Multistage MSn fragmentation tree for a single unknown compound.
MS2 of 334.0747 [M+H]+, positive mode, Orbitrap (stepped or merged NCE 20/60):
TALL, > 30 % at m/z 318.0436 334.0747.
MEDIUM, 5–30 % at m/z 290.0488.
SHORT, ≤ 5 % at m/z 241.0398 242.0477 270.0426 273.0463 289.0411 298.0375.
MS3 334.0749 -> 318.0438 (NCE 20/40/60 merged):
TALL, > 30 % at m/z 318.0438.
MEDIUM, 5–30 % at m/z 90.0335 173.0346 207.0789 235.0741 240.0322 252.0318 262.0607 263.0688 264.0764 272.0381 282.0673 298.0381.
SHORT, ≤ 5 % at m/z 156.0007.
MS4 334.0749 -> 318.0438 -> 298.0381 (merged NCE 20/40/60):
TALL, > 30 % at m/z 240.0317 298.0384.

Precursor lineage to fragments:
C16H14ClFN3O2+ -(CH4)-> C15H10ClFN3O2+ -(FH)-> C15H9ClN3O2+
Which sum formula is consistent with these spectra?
C16H13ClFN3O2
Tentative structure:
COc1cc2ncnc(Nc3ccc(Cl)cc3F)c2cc1OC
